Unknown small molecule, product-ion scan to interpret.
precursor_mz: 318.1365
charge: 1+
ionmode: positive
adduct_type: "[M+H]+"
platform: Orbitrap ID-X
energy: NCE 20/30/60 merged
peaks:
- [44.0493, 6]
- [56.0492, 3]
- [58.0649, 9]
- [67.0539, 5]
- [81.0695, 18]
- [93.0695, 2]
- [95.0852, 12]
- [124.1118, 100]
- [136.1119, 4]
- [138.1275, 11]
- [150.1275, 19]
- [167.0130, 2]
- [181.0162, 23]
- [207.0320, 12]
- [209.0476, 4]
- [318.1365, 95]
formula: C17H20ClN3O
smiles: Clc1ccc2oc(N3CC(N4CC5CCCC5C4)C3)nc2c1
